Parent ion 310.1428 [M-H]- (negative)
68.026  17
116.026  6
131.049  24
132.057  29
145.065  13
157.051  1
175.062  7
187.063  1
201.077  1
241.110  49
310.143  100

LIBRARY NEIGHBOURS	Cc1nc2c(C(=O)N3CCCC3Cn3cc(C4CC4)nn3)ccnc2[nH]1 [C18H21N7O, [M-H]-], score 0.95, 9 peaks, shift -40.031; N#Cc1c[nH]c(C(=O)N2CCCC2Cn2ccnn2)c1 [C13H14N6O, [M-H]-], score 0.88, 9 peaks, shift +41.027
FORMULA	C15H17N7O
GROUPS	amide; pyridine; pyrrolidine; imidazole
SMILES	n1ccc(C(=O)N2CCCC2Cn2ccnn2)c2nc(C)[nH]c12
INSTRUMENT	Bruker timsTOF Pro 2
COLLISION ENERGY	20/40/60 eV combined
CCS	169.8
